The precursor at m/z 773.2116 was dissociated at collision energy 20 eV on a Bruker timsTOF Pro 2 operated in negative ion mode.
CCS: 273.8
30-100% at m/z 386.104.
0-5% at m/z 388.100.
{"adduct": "[2M-H]-", "formula": "C18H18ClN5O3"}
